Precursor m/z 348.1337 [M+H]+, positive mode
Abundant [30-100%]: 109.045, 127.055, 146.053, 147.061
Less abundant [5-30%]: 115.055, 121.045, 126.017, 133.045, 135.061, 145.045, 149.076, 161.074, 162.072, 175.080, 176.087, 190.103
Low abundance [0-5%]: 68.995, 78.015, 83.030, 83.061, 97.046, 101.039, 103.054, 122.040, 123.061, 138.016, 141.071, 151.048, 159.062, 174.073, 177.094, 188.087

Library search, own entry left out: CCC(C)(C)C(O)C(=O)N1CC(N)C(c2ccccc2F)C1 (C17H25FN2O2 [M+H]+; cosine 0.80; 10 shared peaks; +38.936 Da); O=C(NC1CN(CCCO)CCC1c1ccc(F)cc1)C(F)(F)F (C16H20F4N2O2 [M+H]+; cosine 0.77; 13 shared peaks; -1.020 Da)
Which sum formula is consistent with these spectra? C15H17F4N3O2
Q: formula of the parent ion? C15H18F4N3O2+
Fragment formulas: 162.072 C7H10F2NO+; 147.061 C10H8F+; 109.045 C7H6F+
Functional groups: amide; tertiary amine; benzene ring; piperidine; trifluoromethyl; aryl fluoride
Structure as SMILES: NC(=O)CN1CCC(c2ccc(F)cc2)C(NC(=O)C(F)(F)F)C1
Which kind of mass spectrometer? Bruker timsTOF Pro 2
Which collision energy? 60 eV
CCS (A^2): 176.2
